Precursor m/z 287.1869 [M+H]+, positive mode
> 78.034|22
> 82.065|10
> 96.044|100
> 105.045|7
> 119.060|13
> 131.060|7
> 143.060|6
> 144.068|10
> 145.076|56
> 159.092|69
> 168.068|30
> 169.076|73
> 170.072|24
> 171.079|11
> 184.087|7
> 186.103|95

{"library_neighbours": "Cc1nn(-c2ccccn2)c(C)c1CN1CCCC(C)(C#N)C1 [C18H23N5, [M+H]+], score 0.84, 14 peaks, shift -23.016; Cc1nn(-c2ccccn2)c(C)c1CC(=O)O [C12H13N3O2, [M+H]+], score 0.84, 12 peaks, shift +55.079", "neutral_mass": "286.1794", "formula": "C16H22N4O", "fragments": "186.103 C11H12N3+, 169.076 C11H9N2+, 159.092 C10H11N2+", "smiles": "Cc1nn(-c2ccccn2)c(C)c1CNCC1CCCO1", "instrument": "Orbitrap ID-X", "collision_energy": "60% (normalized)"}
